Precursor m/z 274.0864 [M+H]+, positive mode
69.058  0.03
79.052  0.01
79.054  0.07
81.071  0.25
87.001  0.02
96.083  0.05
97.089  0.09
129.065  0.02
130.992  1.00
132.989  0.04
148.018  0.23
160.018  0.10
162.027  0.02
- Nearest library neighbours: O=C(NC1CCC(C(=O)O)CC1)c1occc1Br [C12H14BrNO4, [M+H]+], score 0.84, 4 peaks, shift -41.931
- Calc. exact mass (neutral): 273.0783
- Formulas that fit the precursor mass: C11H11N7S (-2.0 ppm), C10H15N3O4S (+2.9 ppm), C9H20ClNO4S (-3.8 ppm), C9H18Cl2FN3O (-7.2 ppm), C9H18F2NO2PS (+10.0 ppm); 36 CHNOPSFCl formulas within 10 ppm
- Neutral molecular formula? C10H15N3O4S
- Top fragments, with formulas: 148.018 C3H6N3O2S+, 130.992 C3H3N2O2S+, 81.071 C6H9+
- What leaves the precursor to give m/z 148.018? C7H10O2
- SMILES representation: O=C(O)C1(CNS(=O)(=O)c2c[nH]cn2)CCCC1
- Which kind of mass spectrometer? Bruker timsTOF Pro 2
- Collision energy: 40 eV
- CCS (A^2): 159.8
